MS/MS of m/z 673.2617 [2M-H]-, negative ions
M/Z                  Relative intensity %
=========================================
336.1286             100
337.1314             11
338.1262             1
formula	C17H23NO4S
instrument	Bruker timsTOF Pro 2
collision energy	40 eV
ccs	268.8
